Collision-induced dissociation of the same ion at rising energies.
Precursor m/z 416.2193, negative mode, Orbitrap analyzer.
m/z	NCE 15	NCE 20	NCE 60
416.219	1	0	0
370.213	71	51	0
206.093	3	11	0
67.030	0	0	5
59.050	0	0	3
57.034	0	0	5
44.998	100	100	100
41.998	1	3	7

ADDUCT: [M+HCOO]-
FORMULA: C21H29N3O3
SMILES: c1cnn(CC2CC(O)C(NC(=O)Cc3ccccc3COC(C)C)C2)c1
